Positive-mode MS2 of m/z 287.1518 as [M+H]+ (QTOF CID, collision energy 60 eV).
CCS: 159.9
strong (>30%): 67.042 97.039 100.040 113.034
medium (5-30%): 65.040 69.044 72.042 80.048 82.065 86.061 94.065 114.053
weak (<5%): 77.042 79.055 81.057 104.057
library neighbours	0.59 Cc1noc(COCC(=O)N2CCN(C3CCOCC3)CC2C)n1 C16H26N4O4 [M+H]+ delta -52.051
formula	C12H19FN4O3
smiles	Cc1noc(COCC(=O)N2CCNCC(C)(F)C2)n1
name	1-(6-fluoro-6-methyl-1,4-diazepan-1-yl)-2-[(3-methyl-1,2,4-oxadiazol-5-yl)methoxy]ethan-1-one
